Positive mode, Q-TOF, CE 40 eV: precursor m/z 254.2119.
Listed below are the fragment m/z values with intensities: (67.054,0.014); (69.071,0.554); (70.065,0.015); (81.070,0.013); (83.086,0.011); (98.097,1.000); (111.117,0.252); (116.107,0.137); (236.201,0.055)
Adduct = [M+H]+
Formula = C15H27NO2
Smiles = C1(C)CCN(C(=O)C2CCC(CC)CC2)CC1O
